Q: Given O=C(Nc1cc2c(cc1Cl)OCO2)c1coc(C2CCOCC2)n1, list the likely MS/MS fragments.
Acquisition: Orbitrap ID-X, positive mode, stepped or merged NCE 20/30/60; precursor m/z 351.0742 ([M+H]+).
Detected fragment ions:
msms = [(67.054, 117, "C5H7+"), (79.054, 72, "C6H7+"), (94.065, 135, "C6H8N+"), (106.065, 72, "C7H8N+"), (122.060, 61, "C7H8NO+"), (150.055, 96, "C8H8NO2+"), (198.076, 1000), (351.075, 86, "C16H16ClN2O5+")]
